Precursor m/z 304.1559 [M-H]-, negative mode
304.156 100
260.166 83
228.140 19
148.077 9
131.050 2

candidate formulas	C10H23N7O2S (-0.7 ppm), C17H23NO4 (+1.5 ppm), C15H25F2NOS (+2.2 ppm), C15H22F3NO2 (+9.5 ppm); 18 CHNOPSFCl formulas within 10 ppm
formula	C17H23NO4
fragments	260.166 C16H22NO2-, 228.140 C15H18NO-, 148.077 C9H10NO-
smiles	COC1CCCCC1NC(=O)CCc1ccccc1C(=O)O
instrument	Bruker timsTOF Pro 2
collision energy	20 eV
ccs	174.1
